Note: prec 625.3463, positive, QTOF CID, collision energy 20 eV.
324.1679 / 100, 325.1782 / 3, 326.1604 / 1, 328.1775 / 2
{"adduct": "[2M+Na]+", "formula": "C17H23N3O2"}
